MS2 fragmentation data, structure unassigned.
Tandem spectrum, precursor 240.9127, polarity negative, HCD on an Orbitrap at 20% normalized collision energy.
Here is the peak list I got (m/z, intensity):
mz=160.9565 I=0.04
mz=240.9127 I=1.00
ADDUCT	[M-H]-
PRECURSOR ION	C6H3Cl2O4S-
FORMULA	C6H4Cl2O4S
GROUPS	phenol; sulfonic acid; benzene ring; aryl chloride
SMILES	O=S(=O)(O)c1cc(Cl)cc(Cl)c1O
